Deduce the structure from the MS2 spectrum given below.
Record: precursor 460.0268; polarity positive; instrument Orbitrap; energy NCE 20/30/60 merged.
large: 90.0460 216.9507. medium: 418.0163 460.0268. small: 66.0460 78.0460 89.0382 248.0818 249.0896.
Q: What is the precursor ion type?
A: [M+H]+
Q: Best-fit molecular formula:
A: C18H14IN5O2
Q: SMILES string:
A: c1(I)cccc(Cn2c(-c3nonc3NC(C)=O)nc3ccccc32)c1
